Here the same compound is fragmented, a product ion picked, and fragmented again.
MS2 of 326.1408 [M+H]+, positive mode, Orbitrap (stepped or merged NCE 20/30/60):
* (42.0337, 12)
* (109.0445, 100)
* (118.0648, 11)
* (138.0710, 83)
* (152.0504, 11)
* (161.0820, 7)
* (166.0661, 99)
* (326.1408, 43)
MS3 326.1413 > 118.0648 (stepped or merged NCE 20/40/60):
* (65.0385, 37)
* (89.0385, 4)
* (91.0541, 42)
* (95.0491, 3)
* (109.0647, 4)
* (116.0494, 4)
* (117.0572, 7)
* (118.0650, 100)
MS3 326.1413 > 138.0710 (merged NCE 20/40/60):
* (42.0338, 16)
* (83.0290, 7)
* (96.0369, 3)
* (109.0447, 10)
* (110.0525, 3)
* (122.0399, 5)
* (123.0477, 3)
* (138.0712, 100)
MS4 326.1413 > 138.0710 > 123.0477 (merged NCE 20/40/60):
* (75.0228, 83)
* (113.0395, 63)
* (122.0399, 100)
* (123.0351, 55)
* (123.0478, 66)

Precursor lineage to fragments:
C17H17FN5O+ -(C9H9FN4O)-> C8H8N+
C17H17FN5O+ -(C9H8N4O)-> C8H9FN+ -(CH3)-> C7H6FN+
Which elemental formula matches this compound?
C17H16FN5O
Tentative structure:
Cc1ccc(-c2nnn(CC(=O)N(C)c3ccc(F)cc3)n2)cc1
